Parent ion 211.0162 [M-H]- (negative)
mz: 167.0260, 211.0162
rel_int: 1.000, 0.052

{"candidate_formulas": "C8H5FN2O4 (+0.7 ppm), C5H10Cl2N4O (+1.5 ppm), C8H11ClF2S (-1.6 ppm), C9H9O4P (-1.7 ppm), C10H9ClO3 (-2.6 ppm); 7 CHNOPSFCl formulas within 5 ppm", "formula": "C10H9ClO3", "rdbe": "6", "smiles": "O=C(O)C1COc2ccc(Cl)cc2C1", "instrument": "Orbitrap ID-X", "collision_energy": "NCE 15"}
